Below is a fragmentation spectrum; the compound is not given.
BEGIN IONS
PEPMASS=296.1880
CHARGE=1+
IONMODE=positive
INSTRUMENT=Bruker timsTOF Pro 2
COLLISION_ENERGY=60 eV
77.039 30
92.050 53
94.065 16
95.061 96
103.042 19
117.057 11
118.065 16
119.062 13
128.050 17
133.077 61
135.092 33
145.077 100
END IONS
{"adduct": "[M+H]+", "neutral_mass": "295.1797", "diagnostic_ions": "77.039 = phenyl", "formula": "C17H21N5", "rdbe": "10", "smiles": "Cn1cc(C2CCCN2Cc2nc3ccccc3n2C)cn1", "name": "1-methyl-2-{[2-(1-methyl-1H-pyrazol-4-yl)pyrrolidin-1-yl]methyl}-1H-1,3-benzodiazole"}
